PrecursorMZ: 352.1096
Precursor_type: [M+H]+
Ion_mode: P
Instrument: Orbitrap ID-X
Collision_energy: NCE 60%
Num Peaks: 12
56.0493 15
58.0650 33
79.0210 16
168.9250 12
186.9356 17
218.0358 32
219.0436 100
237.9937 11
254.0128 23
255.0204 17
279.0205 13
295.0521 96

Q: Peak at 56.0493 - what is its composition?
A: C3H6N+
Q: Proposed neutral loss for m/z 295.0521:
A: C3H7N
Q: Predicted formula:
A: C16H19Cl2N5
Q: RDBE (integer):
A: 9
Q: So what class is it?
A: Organoheterocyclic compounds > Diazines > Pyrimidines and pyrimidine derivatives
Q: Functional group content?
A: secondary amine, aniline nitrogen, benzene ring, piperazine, pyrimidine, aryl chloride
Q: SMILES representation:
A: CC1CN(c2ncc(-c3cccc(Cl)c3Cl)c(N)n2)CC(C)N1
